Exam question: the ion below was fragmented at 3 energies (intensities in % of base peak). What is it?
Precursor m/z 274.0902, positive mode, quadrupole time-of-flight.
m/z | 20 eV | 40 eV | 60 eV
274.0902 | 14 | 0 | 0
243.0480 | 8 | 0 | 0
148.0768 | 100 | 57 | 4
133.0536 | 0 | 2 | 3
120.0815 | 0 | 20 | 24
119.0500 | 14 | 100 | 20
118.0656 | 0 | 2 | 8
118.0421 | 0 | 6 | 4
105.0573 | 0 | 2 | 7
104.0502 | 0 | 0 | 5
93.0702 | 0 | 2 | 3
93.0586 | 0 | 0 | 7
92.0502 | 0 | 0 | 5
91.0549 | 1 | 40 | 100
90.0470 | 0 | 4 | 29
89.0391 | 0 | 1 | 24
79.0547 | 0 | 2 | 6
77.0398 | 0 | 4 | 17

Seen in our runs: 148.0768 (C9H10NO+) tops the low-energy scan, 91.0549 (C7H7+) tops the high-energy scan.
Q: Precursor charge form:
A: [M+H]+
Q: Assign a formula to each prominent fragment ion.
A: 148.0768 C9H10NO+; 120.0815 C8H10N+; 119.0500 C8H7O+; 91.0549 C7H7+; 90.0470 C7H6+; 89.0391 C7H5+; 77.0398 C6H5+
Q: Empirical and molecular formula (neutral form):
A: C15H15NO2S
Q: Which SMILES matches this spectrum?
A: CNC(=O)c1cccc(CSc2ccccc2O)c1
Q: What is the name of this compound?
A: 3-{[(2-hydroxyphenyl)sulfanyl]methyl}-N-methylbenzamide
